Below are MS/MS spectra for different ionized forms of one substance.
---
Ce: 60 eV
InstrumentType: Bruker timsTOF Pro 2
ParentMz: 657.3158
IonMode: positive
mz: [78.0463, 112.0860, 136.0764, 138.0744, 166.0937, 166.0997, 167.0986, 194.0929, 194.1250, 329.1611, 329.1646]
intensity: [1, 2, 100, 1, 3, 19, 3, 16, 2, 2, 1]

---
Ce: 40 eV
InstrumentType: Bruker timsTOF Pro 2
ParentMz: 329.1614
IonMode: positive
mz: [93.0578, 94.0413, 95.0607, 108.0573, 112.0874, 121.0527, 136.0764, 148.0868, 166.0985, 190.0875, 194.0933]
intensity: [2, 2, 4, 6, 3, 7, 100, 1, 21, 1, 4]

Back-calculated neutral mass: 328.1543 from 657.3158 as [2M+H]+, 328.1541 from 329.1614 as [M+H]+.
Q: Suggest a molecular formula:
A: C17H20N4O3
Q: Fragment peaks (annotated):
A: from the [M+H]+ precursor, 194.0933 C9H12N3O2+, 166.0985 C8H12N3O+, 136.0764 C8H10NO+, 108.0573 C5H6N3+, 95.0607 C5H7N2+
Q: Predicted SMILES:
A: C1C(C(=O)Nc2c(C)n[nH]c2C)CC(=O)N1c1ccc(OC)cc1
